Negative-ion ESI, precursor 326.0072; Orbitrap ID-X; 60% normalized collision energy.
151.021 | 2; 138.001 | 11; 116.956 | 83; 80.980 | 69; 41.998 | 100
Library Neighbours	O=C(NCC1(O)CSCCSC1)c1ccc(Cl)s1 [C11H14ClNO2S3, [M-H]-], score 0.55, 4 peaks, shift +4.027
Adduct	[M-H]-
Candidate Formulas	C9H7Cl2N9O (-1.8 ppm), C14H14ClNO2S2 (-3.0 ppm), C10H11ClFNO8 (-3.8 ppm), C14H11ClFNO3S (+3.8 ppm); 48 CHNOPSFCl formulas within 5 ppm
Formula	C14H14ClNO2S2
Fragments	116.956 C4H2ClS-; 80.980 C4HS-; 41.998 CNO-
Diagnostic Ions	41.998 = cyanate
Rdbe	8
Smiles	O=C(NCC1(O)CCCc2sccc21)c1ccc(Cl)s1
